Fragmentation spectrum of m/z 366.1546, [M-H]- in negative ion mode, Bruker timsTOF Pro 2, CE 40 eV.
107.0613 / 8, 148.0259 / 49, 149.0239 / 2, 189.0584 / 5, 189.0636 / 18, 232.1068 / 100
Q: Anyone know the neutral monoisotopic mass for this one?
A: 367.1620
Q: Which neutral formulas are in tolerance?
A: C17H20F3N5O (-0.3 ppm), C16H27F2NO4S (-2.7 ppm), C14H22ClN9O (-4.7 ppm), C15H22FN7OS (+7.7 ppm), C13H24F2N5O3P (+9.2 ppm); 61 CHNOPSFCl formulas within 10 ppm
Q: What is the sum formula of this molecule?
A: C17H20F3N5O
Q: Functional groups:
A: urea; pyridine; imidazole; trifluoromethyl
Q: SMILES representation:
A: N(C(=O)N(C)CC1CCc2nc(C(F)(F)F)cn2C1)c1ccncc1C
